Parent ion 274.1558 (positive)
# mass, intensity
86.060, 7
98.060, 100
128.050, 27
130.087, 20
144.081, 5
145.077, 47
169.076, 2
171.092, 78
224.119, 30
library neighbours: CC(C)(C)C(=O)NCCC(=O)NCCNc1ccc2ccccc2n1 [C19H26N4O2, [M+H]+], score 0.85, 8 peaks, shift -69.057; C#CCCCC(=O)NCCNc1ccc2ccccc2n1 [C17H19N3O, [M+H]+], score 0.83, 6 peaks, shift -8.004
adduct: [M+H]+
candidate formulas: C15H19N3O2 (+2.9 ppm), C14H24ClNO2 (-3.8 ppm), C10H19F4N3O (+7.7 ppm); 13 CHNOPSFCl formulas within 10 ppm
formula: C15H19N3O2
smiles: COCCC(=O)NCCNc1ccc2ccccc2n1
instrument: Bruker timsTOF Pro 2
collision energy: 40 eV
ccs: 163.7
